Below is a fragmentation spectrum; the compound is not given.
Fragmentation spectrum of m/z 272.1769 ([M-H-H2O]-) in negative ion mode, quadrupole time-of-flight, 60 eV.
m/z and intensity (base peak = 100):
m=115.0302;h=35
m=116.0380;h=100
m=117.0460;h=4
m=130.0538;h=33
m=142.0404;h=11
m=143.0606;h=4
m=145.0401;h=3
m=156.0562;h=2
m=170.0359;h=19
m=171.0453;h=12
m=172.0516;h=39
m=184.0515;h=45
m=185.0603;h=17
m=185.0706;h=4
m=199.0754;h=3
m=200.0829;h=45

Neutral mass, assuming [M-H-H2O]-: 272.1769 + 19.0178 = 291.1947 Da.
9 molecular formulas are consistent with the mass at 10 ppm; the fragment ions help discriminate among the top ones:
C16H25N3O2 +0.2 ppm, 79%
C13H26FN3O3 -3.7 ppm, 0%
C9H22FN9O +5.5 ppm, 36%
C15H30ClNO2 -6.1 ppm, 8%
Assigned: C16H25N3O2; ppm error +0.2; rings + double bonds 6.
Can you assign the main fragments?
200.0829 C11H10N3O-, loss of C5H12
199.0754 C11H9N3O-, loss of C5H13
185.0706 C11H9N2O-, loss of C5H13N
143.0606 C9H7N2-, loss of C7H15NO
130.0538 C8H6N2-, loss of C8H16NO
117.0460 C7H5N2-, loss of C9H17NO
116.0380 C7H4N2-, loss of C9H18NO
115.0302 C7H3N2-, loss of C9H19NO
Assigned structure CC(=O)NC1CCC(Nc2cccnc2OC(C)C)CC1; molecular formula C16H25N3O2.
